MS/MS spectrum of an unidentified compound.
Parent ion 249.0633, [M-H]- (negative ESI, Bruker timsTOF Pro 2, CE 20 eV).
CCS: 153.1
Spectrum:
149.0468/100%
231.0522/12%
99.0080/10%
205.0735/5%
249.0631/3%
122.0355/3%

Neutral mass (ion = [M-H]-): 249.0633 + 1.0073 = 250.0706 Da.
10 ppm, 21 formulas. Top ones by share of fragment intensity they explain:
C10H10N4O4 +1.5 ppm, 100%
C10H18O3S2 +3.4 ppm, 100%
C8H15N2O5P -5.1 ppm, 100%
C9H14O8 +6.8 ppm, 100%
The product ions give C10H10N4O4 and C9H14O8 the same support; formula: C10H10N4O4 (+1.5 ppm, RDBE 8).
Candidate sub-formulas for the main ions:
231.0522 C10H7N4O3-, loss of water (H2O)
205.0735 C9H9N4O2-, loss of carbon dioxide (CO2)
149.0468 C6H5N4O-, loss of C4H4O3
99.0080 C4H3O3-, loss of C6H6N4O
Bond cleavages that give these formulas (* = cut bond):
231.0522 *C(=O)CCC(=O)Nc1ccc2[nH]c(=O)[nH]c2n1
205.0735 *CCC(=O)Nc1ccc2[nH]c(=O)[nH]c2n1
149.0468 *Nc1ccc2[nH]c(=O)[nH]c2n1
99.0080 *C(=O)CCC(=O)O
Pretty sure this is O=C(CCC(=O)O)Nc1ccc2[nH]c(=O)[nH]c2n1 - formula checks out as C10H10N4O4.
